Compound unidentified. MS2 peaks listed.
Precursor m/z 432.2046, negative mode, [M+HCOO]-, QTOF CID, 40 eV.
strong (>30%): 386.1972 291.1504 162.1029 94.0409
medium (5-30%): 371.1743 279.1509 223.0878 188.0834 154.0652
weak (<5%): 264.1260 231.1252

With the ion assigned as [M+HCOO]-, the free molecule has mass 432.2046 - 44.9982 = 387.2064.
Within 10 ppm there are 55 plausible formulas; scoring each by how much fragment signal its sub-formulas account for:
C15H27ClFN9 +0.5 ppm, 96%
C23H25N5O +1.3 ppm, 100%
C20H26FN5O2 -1.7 ppm, 100%
C21H30N3O2P -3.0 ppm, 100%
Result: C23H25N5O (+1.3 ppm, RDBE 14). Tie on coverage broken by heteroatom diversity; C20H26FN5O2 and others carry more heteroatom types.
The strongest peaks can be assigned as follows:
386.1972 C23H24N5O-, loss of formic acid from the adduct (CH2O2)
291.1504 C19H19N2O-, loss of C5H7N3O2
279.1509 C18H19N2O-, loss of C6H7N3O2
223.0878 C14H11N2O-, loss of C10H15N3O2
162.1029 C9H12N3-, loss of C15H14N2O3
154.0652 C11H8N-, loss of C13H18N4O3
94.0409 C4H4N3-, loss of C20H22N2O3
Result: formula C23H25N5O, SMILES C(=O)(NC(C)c1ccc(-c2ccncc2)cc1)C1CCN(c2cnccn2)CC1
